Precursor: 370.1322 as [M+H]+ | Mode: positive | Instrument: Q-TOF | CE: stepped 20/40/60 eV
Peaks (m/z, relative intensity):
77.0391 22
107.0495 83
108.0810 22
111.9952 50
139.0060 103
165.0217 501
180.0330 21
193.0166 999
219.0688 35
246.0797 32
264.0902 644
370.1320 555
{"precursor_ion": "C20H21ClN3O2+", "diagnostic_ions": "77.0391 = phenyl", "formula": "C20H20ClN3O2", "rdbe": "12", "smiles": "CC1(C)CN(Cc2cc(=O)n3cc(Cl)ccc3n2)Cc2ccccc2O1"}
